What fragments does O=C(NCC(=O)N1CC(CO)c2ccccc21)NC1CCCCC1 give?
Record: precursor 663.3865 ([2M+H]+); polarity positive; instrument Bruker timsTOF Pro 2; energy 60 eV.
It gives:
132.0822 85
150.0922 100
186.0535 49
207.1125 64
207.1175 11
233.0908 36
233.0956 14
Ion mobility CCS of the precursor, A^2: 239.2
